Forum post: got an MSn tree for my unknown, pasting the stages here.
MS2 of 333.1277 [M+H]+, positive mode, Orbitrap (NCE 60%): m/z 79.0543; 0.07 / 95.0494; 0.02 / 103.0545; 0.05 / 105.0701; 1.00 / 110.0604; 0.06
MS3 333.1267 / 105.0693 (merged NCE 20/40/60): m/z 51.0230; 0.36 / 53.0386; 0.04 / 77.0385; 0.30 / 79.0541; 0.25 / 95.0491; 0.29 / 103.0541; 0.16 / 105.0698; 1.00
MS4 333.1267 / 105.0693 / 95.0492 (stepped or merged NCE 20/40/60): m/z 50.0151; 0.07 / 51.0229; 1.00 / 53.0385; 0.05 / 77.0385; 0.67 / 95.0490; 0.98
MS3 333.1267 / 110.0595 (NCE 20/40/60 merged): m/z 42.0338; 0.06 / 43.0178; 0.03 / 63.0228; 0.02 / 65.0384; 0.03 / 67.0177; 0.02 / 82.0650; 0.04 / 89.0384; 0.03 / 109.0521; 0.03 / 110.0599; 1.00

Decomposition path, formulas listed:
C17H21N2O3S+, minus C9H12N2O3S gives C8H9+
C17H21N2O3S+, minus C11H13NO2S gives C6H8NO+
Formula	C17H20N2O3S
Name	2-methyl-4-{[1-(2-phenylethanesulfonyl)azetidin-3-yl]oxy}pyridine
Smiles	c1cc(OC2CN(S(=O)(=O)CCc3ccccc3)C2)cc(C)n1
